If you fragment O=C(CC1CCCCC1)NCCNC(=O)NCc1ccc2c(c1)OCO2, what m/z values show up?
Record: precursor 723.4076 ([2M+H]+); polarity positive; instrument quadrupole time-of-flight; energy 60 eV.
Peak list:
mz,intensity,formula
87.056,4,C3H7N2O+
97.102,3,C7H13+
125.097,2,C8H13O+
135.045,100,C8H7O2+
168.139,32,C10H18NO+
185.166,14,C10H21N2O+
211.145,4,C11H19N2O2+
